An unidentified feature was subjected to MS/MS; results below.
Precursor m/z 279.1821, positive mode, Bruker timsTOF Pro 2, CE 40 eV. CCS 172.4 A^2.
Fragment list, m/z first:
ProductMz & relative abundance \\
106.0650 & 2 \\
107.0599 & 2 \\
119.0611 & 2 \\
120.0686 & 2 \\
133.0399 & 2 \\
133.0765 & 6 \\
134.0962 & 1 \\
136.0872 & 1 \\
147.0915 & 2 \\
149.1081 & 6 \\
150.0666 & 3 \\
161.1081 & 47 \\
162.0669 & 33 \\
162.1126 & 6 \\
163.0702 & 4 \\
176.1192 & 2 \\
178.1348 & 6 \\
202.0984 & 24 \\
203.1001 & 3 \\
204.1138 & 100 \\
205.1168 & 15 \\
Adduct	[M+H]+
Neutral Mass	278.1743
Precursor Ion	C14H23N4O2+
Fragments	204.1138 C11H14N3O+, 202.0984 C11H12N3O+, 178.1348 C10H16N3+, 162.0669 C8H8N3O+, 161.1081 C10H13N2+, 149.1081 C9H13N2+, 133.0765 C8H9N2+
Formula	C14H22N4O2
Rdbe	6
Groups	alcohol, aniline nitrogen, urea, pyridine, pyrrolidine
Smiles	CC(O)CNC(=O)NCc1ccc(N2CCCC2)nc1
Name	3-(2-hydroxypropyl)-1-{[6-(pyrrolidin-1-yl)pyridin-3-yl]methyl}urea
